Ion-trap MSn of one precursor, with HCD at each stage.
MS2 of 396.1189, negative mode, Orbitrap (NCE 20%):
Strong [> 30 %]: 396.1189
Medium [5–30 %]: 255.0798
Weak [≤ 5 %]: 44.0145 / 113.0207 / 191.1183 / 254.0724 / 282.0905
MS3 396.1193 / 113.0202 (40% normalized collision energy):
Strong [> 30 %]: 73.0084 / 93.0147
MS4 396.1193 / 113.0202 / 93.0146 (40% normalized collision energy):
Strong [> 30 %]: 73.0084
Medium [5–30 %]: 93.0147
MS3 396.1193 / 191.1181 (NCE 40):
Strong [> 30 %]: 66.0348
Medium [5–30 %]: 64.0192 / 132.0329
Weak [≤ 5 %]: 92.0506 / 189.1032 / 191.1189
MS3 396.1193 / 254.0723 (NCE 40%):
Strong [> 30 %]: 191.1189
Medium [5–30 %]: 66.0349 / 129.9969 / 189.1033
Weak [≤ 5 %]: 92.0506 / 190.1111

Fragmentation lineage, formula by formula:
C18H20F2N3O3S-, minus C12H17N3O3S gives C6H3F2-, minus FH gives C6H2F-
C18H20F2N3O3S-, minus C7H5F2NO2S gives C11H15N2O-
Precursor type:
[M-H]-
Deduce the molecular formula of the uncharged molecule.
C18H21F2N3O3S
Canonical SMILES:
CC(C)CN1CCn2cc(S(=O)(=O)NCc3ccc(F)cc3F)cc2C1=O
